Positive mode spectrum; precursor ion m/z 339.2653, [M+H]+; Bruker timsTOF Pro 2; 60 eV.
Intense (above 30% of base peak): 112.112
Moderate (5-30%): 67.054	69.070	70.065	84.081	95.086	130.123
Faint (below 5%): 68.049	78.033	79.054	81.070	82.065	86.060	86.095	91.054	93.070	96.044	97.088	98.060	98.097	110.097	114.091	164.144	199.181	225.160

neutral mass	338.2569
precursor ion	C19H35N2O3+
fragments	130.123 C7H16NO+; 112.112 C7H14N+; 95.086 C7H11+; 84.081 C5H10N+; 70.065 C4H8N+
diagnostic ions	84.081 = tetrahydropyridinium (piperidine type); 70.065 = pyrrolinium (proline/pyrrolidine immonium)
formula	C19H34N2O3
rdbe	4
groups	amide; alcohol; tertiary amine; piperidine; pyrrolidine
name	2-cyclohexyl-2-hydroxy-1-{3-[2-(piperidin-1-yl)ethoxy]pyrrolidin-1-yl}ethan-1-one
smiles	O=C(C(O)C1CCCCC1)N1CCC(OCCN2CCCCC2)C1
